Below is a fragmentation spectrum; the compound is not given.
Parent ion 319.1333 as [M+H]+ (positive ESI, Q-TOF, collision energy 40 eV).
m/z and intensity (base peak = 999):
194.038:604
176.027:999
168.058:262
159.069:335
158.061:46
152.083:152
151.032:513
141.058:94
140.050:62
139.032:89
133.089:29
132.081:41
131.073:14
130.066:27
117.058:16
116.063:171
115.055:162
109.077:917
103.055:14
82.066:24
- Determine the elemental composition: C16H19ClN4O
- Detected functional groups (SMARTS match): urea, benzene ring, pyrazole, aryl chloride
- Report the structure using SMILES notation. Cn1nccc1CCNC(=O)N1CCc2cc(Cl)ccc2C1
